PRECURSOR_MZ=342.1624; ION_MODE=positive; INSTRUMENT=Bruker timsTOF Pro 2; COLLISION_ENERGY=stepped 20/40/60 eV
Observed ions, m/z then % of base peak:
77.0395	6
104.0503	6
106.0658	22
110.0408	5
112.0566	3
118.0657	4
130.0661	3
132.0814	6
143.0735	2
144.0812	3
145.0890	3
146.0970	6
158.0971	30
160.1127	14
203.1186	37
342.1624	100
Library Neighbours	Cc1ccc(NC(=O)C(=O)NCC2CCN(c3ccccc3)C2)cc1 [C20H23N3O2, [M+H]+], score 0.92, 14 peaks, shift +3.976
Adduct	[M+H]+
Formula	C19H20FN3O2
Fragments	146.0970 C10H12N+; 145.0890 C10H11N+; 144.0812 C10H10N+; 110.0408 C6H5FN+
Groups	amide; aniline nitrogen; benzene ring; pyrrolidine; aryl fluoride
Smiles	O=C(NCC1CCN(c2ccccc2)C1)C(=O)Nc1ccc(F)cc1
Name	N'-(4-fluorophenyl)-N-[(1-phenylpyrrolidin-3-yl)methyl]ethanediamide
